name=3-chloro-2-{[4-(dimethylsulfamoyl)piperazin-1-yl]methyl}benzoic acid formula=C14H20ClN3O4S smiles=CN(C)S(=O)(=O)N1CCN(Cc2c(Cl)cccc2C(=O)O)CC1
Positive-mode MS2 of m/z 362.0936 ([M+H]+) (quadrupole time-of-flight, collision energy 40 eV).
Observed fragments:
[83.0611, 4%]
[84.0688, 7%]
[85.0765, 7%]
[149.0384, 8%]
[153.0106, 6%]
[166.9899, 22%]
[169.0056, 100%]
[194.0372, 61%]
[210.0322, 5%]
[212.0478, 36%]
[224.0478, 5%]
[237.0795, 36%]
Ion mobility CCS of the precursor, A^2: 177.8
